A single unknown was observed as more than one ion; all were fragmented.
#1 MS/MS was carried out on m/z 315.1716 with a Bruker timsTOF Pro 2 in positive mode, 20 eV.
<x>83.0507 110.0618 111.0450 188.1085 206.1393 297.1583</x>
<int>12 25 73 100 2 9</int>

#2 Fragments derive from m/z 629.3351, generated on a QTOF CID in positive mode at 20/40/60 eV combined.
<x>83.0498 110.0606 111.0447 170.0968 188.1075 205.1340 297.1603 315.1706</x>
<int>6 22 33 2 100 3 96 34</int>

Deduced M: 314.1643 from 315.1716 as [M+H]+; 314.1639 from 629.3351 as [2M+H]+.
Formula: C18H22N2O3
Fragments: from the [2M+H]+ precursor, 315.1706 C18H23N2O3+, 297.1603 C18H21N2O2+, 188.1075 C12H14NO+, 111.0447 C6H7O2+, 110.0606 C6H8NO+
Smiles: CC(NCc1ccc(CO)o1)c1cccc(N2CCCC2=O)c1
